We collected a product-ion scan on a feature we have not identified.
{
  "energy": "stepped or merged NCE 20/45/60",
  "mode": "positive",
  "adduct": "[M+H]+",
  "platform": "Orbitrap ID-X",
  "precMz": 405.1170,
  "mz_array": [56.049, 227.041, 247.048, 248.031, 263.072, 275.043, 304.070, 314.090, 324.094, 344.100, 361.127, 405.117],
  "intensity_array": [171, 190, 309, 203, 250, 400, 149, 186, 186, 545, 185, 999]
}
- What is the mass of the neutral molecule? 404.1096
- Label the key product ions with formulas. 361.127 C18H16F3N4O+, 344.100 C18H13F3N3O+, 324.094 C18H12F2N3O+, 314.090 C17H11F3N3+, 304.070 C15H9F3N3O+, 275.043 C14H6F3N2O+, 247.048 C13H6F3N2+, 56.049 C3H6N+
- What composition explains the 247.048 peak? C13H6F3N2+
- Parent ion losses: CO2 (carbon dioxide) to 361.127
- Molecular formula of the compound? C19H15F3N4O3
- From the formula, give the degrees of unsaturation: 13
- Which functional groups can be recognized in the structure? carboxylic acid; primary amine; benzene ring; pyridine; pyrrolidine; aryl fluoride
- What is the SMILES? NC1CCN(c2nc3c(cc2F)c(=O)c(C(=O)O)cn3-c2ccc(F)cc2F)C1
- Library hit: Tosufloxacin
